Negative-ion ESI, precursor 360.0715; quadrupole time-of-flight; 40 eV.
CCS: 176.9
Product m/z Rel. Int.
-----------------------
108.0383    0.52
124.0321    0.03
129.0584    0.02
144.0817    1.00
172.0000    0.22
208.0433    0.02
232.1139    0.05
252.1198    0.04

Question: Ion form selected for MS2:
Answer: [M-H]-
Question: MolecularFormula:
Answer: C18H16FNO4S
Question: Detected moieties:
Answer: carboxylic acid; aniline nitrogen; sulfonamide; benzene ring; aryl fluoride
Question: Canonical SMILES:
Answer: Cc1cc(F)c(S(=O)(=O)N2CC3(CC3)c3ccccc32)cc1C(=O)O
